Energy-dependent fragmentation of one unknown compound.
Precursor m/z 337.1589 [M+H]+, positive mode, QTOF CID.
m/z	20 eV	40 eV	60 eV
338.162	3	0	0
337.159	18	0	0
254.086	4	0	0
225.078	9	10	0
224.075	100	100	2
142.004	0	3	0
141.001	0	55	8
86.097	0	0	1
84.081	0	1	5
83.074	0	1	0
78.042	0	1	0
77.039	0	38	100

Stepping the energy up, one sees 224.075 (C11H14NO2S+) lose its lead to 77.039 (C6H5+).
- Which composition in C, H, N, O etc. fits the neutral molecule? C17H24N2O3S
- Which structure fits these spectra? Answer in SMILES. O=C(C1CCCCN1S(=O)(=O)c1ccccc1)N1CCCCC1
- State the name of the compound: 1-(benzenesulfonyl)-2-(piperidine-1-carbonyl)piperidine
